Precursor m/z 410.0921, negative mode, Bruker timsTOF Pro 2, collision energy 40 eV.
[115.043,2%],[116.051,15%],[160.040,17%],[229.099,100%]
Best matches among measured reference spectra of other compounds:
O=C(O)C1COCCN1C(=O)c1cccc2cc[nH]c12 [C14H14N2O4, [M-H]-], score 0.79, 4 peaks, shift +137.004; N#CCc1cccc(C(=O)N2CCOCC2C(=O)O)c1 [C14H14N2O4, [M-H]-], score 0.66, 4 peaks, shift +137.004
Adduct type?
[M-H]-
Possible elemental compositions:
C14H15ClF5N7 (-0.9 ppm), C21H18ClN3O4 (+1.9 ppm), C13H16F3N5O7 (-2.0 ppm); 200 CHNOPSFCl formulas within 10 ppm
Neutral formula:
C21H18ClN3O4
Rings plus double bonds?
14
Assigned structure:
N1(C(=O)c2cccc(NC(=O)c3cc(-c4cccc(Cl)c4)no3)c2)CCOCC1
